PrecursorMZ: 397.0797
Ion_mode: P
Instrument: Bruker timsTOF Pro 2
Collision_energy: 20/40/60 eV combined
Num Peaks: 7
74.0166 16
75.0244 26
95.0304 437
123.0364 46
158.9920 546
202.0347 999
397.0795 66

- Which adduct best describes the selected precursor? [M+H]+
- Neutral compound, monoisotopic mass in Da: 396.0711
- The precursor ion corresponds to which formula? C18H19ClFN2O3S+
- For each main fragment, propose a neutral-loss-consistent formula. 202.0347 C8H9FNO2S+; 158.9920 C6H4FO2S+; 95.0304 C6H4F+
- formula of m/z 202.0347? C8H9FNO2S+
- Which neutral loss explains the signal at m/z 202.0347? C10H10ClNO
- Write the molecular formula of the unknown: C18H18ClFN2O3S
- Count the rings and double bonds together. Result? 10
- Functional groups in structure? amide; sulfonamide; benzene ring; aryl fluoride; aryl chloride
- SMILES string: CN(CC(=O)N1CCCc2cccc(Cl)c21)S(=O)(=O)c1ccc(F)cc1
